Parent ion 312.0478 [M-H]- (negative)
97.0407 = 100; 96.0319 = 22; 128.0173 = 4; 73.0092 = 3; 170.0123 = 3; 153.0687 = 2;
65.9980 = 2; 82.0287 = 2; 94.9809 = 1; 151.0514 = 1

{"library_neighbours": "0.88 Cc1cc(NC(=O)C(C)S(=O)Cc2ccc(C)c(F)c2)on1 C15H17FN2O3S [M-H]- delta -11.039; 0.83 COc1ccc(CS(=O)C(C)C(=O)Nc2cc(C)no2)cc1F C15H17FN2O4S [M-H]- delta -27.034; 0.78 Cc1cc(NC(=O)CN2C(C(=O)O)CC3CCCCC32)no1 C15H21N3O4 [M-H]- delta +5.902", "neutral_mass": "313.0555", "candidate_formulas": "C12H15N3O3S2 (-1.3 ppm), C10H15ClF2N3O2P (-2.5 ppm), C8H16Cl2F3N3O2 (-6.7 ppm); 68 CHNOPSFCl formulas within 10 ppm", "formula": "C12H15N3O3S2", "fragments": "97.0407 C4H5N2O-, 96.0319 C4H4N2O-", "smiles": "c1(C)cc(NC(=O)C(C)S(=O)Cc2csc(C)n2)on1", "instrument": "Bruker timsTOF Pro 2", "collision_energy": "60 eV", "ccs": "183.4"}
